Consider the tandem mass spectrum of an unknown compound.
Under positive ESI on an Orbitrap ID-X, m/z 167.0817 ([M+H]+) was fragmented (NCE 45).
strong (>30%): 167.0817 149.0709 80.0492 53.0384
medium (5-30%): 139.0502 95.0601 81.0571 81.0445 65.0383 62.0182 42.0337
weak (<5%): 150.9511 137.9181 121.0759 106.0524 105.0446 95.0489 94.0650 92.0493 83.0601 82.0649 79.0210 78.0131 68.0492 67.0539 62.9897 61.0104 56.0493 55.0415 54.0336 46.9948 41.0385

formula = C8H10N2O2
smiles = Cn1nc(C(=O)O)cc1C1CC1
